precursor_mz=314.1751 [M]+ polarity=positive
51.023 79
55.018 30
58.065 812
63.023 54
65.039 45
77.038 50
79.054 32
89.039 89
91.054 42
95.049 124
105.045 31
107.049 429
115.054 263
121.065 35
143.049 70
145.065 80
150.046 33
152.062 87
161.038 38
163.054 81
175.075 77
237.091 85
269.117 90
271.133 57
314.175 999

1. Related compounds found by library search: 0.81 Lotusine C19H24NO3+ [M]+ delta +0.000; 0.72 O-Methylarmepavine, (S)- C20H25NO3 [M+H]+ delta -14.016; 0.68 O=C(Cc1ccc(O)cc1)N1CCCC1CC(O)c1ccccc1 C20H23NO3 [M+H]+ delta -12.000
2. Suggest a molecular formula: C19H24NO3+
3. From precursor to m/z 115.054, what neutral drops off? C10H17NO3
4. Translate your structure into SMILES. COc1cc2c(cc1O)C(Cc1ccc(O)cc1)[N+](C)(C)CC2
5. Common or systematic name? Magnocurarine
6. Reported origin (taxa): Lindera megaphylla, Lindera angustifolia
7. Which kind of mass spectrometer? Orbitrap ID-X, MSn scans merged into one pseudo-MS2
8. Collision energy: stepped or merged NCE 20/40/45/60
